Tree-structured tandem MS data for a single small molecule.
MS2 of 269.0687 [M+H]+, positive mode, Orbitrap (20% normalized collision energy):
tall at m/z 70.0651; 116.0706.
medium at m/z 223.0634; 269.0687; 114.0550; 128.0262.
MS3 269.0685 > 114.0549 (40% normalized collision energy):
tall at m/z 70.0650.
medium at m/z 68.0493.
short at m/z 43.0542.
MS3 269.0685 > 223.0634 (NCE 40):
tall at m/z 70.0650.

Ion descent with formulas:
C12H14ClN2O3+ -(C7H6ClNO)-> C5H8NO2+
C12H14ClN2O3+ -(CH2O2)-> C11H12ClN2O+
{"formula": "C12H13ClN2O3", "smiles": "O=C(O)C1CCCN1C(=O)Nc1cccc(Cl)c1"}
